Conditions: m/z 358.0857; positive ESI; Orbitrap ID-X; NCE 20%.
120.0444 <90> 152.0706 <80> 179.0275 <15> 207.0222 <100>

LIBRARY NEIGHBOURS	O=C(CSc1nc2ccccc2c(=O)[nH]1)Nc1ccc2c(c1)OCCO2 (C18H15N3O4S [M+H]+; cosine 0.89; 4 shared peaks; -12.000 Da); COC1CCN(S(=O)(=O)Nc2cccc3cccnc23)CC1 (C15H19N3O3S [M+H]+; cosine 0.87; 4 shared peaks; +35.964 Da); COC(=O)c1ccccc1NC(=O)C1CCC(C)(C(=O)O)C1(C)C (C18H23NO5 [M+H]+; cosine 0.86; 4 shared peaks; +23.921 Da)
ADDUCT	[M+H]+
FORMULA	C17H15N3O4S
FRAGMENTS	207.0222 C9H7N2O2S+; 179.0275 C8H7N2OS+; 152.0706 C8H10NO2+; 120.0444 C7H6NO+
SMILES	COC(=O)c1ccccc1NC(=O)CSc1[nH]c(=O)cc(C)c1C#N
